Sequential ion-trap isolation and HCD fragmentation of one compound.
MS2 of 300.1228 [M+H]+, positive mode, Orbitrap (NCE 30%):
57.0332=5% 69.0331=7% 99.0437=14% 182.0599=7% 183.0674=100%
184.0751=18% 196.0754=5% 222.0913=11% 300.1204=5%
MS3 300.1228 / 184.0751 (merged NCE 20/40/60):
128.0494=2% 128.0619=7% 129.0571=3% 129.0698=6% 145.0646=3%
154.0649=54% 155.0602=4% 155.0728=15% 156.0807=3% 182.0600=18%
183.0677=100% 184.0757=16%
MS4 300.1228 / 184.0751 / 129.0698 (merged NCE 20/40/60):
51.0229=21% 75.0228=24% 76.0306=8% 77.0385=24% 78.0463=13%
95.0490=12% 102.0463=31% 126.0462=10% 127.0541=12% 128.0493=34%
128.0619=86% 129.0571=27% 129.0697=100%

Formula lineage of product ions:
C17H18NO4+, minus C5H8O3 gives C12H10NO+, minus C2HNO gives C10H9+
{"formula": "C17H17NO4", "smiles": "c1cccc2c1N(C1COCC(O)C1O)c1ccccc1O2"}
